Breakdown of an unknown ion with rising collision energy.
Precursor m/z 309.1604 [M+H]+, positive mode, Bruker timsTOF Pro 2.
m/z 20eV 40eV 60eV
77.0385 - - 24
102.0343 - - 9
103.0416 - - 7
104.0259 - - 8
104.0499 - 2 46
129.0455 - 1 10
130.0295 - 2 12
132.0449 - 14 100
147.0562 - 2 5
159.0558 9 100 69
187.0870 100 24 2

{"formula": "C19H20N2O2", "smiles": "Cc1ccc(C)c(OCCCn2ncc3ccccc3c2=O)c1"}
